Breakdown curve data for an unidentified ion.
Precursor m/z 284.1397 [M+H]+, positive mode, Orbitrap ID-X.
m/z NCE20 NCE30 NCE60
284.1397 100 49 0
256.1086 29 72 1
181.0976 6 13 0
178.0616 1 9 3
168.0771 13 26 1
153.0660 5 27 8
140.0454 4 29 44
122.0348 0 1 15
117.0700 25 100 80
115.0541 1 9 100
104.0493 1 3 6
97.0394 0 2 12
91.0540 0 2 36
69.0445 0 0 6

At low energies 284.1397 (C16H18N3O2+) dominates the spectrum; 115.0541 (C9H7+) does so at high energies.
{"fragments": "256.1086 C14H14N3O2+; 168.0771 C7H10N3O2+; 153.0660 C7H9N2O2+; 140.0454 C5H6N3O2+; 122.0348 C5H4N3O+; 117.0700 C9H9+; 115.0541 C9H7+; 97.0394 C4H5N2O+", "formula": "C16H17N3O2", "smiles": "c1(C2(Nc3ncc(C(=O)OCC)cn3)CC2)ccccc1"}
